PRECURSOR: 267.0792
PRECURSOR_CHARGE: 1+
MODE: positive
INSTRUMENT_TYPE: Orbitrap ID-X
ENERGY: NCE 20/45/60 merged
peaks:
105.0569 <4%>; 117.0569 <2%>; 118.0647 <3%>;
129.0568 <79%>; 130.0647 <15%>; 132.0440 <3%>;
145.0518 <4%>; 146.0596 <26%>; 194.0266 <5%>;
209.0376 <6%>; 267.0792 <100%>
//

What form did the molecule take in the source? [M+H]+
Mass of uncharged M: 266.0725
Formula, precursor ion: C12H15N2O3S+
Major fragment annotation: 209.0376 C9H9N2O2S+; 194.0266 C9H8NO2S+; 130.0647 C9H8N+; 129.0568 C9H7N+
m/z 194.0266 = C9H8NO2S+
Mass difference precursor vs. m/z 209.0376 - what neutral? C3H6O
Write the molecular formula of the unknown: C12H14N2O3S
How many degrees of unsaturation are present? 7
Structural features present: methoxy; sulfonamide; benzene ring; pyridine
Structure, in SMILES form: COCCNS(=O)(=O)c1cccc2cnccc12
